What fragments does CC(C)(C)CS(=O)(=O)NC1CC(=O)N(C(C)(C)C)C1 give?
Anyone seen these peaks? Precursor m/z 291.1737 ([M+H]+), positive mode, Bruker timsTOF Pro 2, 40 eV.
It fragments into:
83.061 7 C4H7N2+
84.045 77 C4H6NO+
101.072 100 C4H9N2O+
147.024 4
235.115 2
CCS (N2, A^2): 168.1
